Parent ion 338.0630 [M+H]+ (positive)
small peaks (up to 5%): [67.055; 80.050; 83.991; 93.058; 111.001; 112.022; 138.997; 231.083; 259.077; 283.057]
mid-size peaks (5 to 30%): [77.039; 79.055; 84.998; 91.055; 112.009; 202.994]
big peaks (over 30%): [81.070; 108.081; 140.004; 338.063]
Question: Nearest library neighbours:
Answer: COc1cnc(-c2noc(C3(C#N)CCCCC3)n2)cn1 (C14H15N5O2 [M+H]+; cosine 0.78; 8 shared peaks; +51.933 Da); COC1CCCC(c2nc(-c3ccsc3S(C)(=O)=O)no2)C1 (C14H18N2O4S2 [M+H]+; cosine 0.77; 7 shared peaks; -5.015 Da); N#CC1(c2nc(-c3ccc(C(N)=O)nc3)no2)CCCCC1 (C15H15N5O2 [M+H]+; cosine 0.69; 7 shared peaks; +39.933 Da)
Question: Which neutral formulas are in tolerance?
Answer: C12H9F2N7OS (0.0 ppm), C14H15N3O3S2 (+0.7 ppm), C11H8FN7O5 (-4.1 ppm), C14H9F6NO2 (+5.9 ppm); 96 CHNOPSFCl formulas within 10 ppm
Question: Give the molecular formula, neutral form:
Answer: C14H15N3O3S2
Question: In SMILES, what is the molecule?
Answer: CS(=O)(=O)c1sccc1-c1noc(C2(C#N)CCCCC2)n1
Question: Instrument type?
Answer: Bruker timsTOF Pro 2
Question: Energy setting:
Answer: stepped 20/40/60 eV
Question: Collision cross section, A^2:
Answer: 173.7
